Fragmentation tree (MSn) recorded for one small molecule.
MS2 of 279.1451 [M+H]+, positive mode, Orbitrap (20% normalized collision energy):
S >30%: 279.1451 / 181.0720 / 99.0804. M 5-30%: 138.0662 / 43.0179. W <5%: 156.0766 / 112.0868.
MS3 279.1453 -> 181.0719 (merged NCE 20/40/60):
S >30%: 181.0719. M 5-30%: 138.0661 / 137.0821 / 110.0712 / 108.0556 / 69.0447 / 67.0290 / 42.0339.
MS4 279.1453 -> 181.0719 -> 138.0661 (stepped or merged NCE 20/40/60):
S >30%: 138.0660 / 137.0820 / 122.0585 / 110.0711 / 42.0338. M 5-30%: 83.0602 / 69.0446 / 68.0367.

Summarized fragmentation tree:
C13H19N4O3+ -(C6H10O)-> C7H9N4O2+ -(CHNO)-> C6H8N3O+
{"formula": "C13H18N4O3", "name": "pentoxifylline", "smiles": "CC(=O)CCCCn1c(=O)c2c(ncn2C)n(C)c1=O"}
